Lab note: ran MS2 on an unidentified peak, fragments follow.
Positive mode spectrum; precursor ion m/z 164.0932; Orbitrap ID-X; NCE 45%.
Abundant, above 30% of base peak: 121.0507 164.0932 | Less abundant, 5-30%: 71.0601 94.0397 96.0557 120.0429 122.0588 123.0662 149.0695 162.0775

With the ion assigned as [M+H]+, the free molecule has mass 164.0932 - 1.0073 = 163.0859.
At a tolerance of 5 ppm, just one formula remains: C7H9N5, with +0.8 ppm error and an RDBE of 6.
Proposed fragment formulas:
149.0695 C6H7N5+, loss of a methyl radical (CH3)
121.0507 C5H5N4+, loss of C2H5N
120.0429 C5H4N4+, loss of C2H6N
Answer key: 6-dimethylaminopurine (C7H9N5); SMILES CN(C)c1ncnc2nc[nH]c12
What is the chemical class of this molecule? Purines and purine derivatives
